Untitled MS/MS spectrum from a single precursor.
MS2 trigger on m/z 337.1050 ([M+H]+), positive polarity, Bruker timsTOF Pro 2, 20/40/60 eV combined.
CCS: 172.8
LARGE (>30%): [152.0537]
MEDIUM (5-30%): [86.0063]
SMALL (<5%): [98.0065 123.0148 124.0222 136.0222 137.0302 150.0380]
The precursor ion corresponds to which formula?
C16H21N2O2S2+
Write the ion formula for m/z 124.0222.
C6H6NS+
If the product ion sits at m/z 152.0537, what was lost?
C8H11NO2S
Provide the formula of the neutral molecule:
C16H20N2O2S2
Contained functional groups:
sulfonamide, benzene ring, thiazole
Canonical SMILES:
Cc1ccc(C)c(S(=O)(=O)NC2(c3nccs3)CCCC2)c1
